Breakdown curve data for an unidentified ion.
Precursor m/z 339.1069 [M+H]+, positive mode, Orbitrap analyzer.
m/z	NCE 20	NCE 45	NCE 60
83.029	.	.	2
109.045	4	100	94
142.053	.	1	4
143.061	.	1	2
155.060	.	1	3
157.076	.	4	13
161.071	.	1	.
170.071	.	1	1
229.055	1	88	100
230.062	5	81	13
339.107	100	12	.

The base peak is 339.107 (C18H16FN4S+) when the collision energy is low and 229.055 (C11H9N4S+) when it is high.
Based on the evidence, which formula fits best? C18H15FN4S. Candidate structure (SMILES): c1(CSc2nnc(-c3c[nH]c4ccccc34)n2C)ccc(F)cc1.
